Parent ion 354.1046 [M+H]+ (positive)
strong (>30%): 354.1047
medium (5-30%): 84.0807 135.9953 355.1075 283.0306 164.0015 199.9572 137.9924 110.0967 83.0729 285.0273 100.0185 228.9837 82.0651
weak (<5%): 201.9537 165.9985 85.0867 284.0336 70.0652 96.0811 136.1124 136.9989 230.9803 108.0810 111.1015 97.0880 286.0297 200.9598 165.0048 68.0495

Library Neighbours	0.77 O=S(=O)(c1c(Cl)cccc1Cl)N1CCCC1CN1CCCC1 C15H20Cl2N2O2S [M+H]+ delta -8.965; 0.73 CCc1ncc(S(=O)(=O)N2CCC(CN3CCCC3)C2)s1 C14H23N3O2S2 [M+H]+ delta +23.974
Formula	C16H20ClN3O2S
Precursor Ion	C16H21ClN3O2S+
Fragments	283.0306 C12H12ClN2O2S+; 199.9572 C7H3ClNO2S+; 135.9953 C7H3ClN+; 110.0967 C7H12N+; 84.0807 C5H10N+
Diagnostic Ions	70.0652 = pyrrolinium (proline/pyrrolidine immonium)
Name	2-chloro-4-({2-[(pyrrolidin-1-yl)methyl]pyrrolidin-1-yl}sulfonyl)benzonitrile
Smiles	N#Cc1ccc(S(=O)(=O)N2CCCC2CN2CCCC2)cc1Cl
Instrument	Bruker timsTOF Pro 2
Collision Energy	20/40/60 eV combined
Ccs	182.9
